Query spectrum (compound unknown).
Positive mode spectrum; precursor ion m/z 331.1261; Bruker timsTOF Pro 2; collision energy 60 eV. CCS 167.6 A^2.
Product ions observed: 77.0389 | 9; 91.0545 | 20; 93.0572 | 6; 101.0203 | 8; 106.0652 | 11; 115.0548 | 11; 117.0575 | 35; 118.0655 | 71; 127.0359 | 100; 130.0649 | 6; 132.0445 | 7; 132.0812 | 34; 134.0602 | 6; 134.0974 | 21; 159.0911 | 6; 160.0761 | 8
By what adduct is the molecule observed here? [M+H]+
Empirical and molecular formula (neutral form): C18H16F2N2O2
Candidate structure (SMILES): c12ccccc1C(=O)NC(C)CN2C(=O)Cc1c(F)cccc1F
